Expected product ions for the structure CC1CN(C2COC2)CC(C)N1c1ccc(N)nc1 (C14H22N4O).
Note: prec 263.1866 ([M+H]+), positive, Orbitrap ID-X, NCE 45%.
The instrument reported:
Mz 263.1867 Int 20, Mz 218.1528 Int 44, Mz 150.1025 Int 40, Mz 137.1074 Int 18, Mz 136.0869 Int 17
Mz 126.0912 Int 100, Mz 98.0963 Int 37, Mz 96.0806 Int 43
